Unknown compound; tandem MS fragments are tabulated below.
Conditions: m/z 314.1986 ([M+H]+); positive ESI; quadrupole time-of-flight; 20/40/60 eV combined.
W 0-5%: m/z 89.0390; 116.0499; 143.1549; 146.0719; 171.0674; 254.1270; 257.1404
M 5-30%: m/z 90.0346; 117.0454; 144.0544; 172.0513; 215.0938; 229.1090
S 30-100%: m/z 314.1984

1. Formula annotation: C17H23N5O
2. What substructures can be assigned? amide; tertiary amine; benzene ring; piperazine
3. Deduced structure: CC(C)C1CN(C)CCN1C(=O)c1nnc2ccccc2c1N
